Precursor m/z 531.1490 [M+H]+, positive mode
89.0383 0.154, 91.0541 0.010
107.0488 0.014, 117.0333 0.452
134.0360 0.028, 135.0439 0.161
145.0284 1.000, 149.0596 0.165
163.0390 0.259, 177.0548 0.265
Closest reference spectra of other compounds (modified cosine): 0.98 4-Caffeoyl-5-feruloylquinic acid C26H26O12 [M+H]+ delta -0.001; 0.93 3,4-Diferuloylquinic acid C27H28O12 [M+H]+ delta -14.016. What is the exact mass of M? 530.1424. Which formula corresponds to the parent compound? C26H26O12. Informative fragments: 163.0390 = caffeoyl acylium. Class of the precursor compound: Alcohols and polyols. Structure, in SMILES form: COc1ccc(C=CC(=O)OC2C(O)CC(O)(C(=O)O)CC2OC(=O)C=Cc2ccc(O)c(O)c2)cc1O. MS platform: Orbitrap ID-X. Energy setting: NCE 60.
